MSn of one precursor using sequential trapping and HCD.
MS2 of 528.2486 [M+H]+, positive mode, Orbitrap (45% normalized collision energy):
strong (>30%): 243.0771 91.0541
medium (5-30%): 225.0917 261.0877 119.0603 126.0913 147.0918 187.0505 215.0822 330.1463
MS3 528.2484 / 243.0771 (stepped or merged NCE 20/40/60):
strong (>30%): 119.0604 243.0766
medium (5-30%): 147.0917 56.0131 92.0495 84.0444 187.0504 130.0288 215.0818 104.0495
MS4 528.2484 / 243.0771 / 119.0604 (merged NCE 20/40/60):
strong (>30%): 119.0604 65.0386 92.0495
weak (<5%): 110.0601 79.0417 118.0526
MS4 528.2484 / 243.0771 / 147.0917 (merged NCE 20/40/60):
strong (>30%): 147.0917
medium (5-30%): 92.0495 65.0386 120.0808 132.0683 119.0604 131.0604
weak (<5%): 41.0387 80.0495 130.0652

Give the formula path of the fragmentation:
C31H34N3O5+, minus C18H23NO2 gives C13H11N2O3+, minus C6H4O3 gives C7H7N2+
C31H34N3O5+, minus C18H23NO2 gives C13H11N2O3+, minus C4O3 gives C9H11N2+
Elemental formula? C31H33N3O5
Resolved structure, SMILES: c1cccc(COc2ccc(C(O)=C3C(=O)C(=O)N(CCCN4CCOCC4)C3c3ccncc3)cc2C)c1
